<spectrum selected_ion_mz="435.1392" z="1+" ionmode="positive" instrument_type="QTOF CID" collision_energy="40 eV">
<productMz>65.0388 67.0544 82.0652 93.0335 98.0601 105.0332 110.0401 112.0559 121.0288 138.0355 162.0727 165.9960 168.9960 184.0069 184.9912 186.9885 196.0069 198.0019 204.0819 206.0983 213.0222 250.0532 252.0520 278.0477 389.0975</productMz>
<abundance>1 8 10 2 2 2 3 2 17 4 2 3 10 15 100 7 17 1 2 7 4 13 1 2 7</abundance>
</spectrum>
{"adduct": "[M+H]+", "neutral_mass": "434.1312", "precursor_ion": "C21H24FN2O5S+", "fragments": "250.0532 C12H12NO3S+; 121.0288 C7H5O2+; 82.0652 C5H8N+", "formula": "C21H23FN2O5S", "rdbe": "11", "groups": "ester, amide, sulfonamide, benzene ring, piperidine, aryl fluoride", "smiles": "CCOC(=O)c1ccccc1S(=O)(=O)N1CCC(C(=O)Nc2ccc(F)cc2)CC1"}
